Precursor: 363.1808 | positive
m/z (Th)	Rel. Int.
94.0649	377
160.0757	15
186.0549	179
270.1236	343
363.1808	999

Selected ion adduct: [M+H]+
exact_mass_neutral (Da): 362.1743
Top-ranked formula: C21H22N4O2
Product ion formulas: 270.1236 C15H16N3O2+; 186.0549 C11H8NO2+; 94.0649 C6H8N+
Compound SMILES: COc1ccc2nccc(C(=O)N3CCN(Cc4cccnc4)CC3)c2c1
Which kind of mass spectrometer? Orbitrap ID-X
Which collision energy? NCE 20
